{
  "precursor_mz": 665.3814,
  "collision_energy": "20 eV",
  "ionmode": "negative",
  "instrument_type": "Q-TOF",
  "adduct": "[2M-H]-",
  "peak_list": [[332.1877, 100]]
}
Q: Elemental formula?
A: C19H27NO4
Q: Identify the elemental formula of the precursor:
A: C38H53N2O8-
